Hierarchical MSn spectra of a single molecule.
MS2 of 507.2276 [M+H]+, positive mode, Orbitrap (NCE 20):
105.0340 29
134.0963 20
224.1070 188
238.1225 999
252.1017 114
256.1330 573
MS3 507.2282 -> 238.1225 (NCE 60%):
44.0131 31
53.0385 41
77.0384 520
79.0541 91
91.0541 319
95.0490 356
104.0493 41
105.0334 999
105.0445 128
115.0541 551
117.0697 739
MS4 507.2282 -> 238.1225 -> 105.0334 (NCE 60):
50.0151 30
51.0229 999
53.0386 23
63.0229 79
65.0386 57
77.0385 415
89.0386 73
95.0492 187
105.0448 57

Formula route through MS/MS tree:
C32H31N2O4+ -(C16H15NO3)-> C16H16NO+ -(C9H11N)-> C7H5O+
Q: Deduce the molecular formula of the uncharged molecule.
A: C32H30N2O4
Q: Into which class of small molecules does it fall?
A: Carboxylic acids and derivatives
Q: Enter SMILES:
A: O=C(NC(COC(=O)C(Cc1ccccc1)NC(=O)c1ccccc1)Cc1ccccc1)c1ccccc1
Q: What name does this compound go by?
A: Asperphenamate
Q: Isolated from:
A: Penicillium spathulatum, Begonia nantoensis, Penicillium megasporum, Penicillium brevicompactum, among others
